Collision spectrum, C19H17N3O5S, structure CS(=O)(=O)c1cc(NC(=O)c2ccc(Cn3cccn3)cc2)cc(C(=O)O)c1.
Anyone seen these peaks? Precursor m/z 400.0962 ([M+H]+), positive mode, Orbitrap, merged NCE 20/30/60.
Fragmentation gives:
m/z (Th);int %;assignment
66.0461;5;
89.0382;5;C7H5+
90.0460;60;C7H6+
118.0410;100;
122.0359;3;
135.0438;5;
225.0786;6;
304.0644;4;C15H14NO4S+
332.0586;34;C16H14NO5S+
350.0688;22;
400.0959;26;C19H18N3O5S+
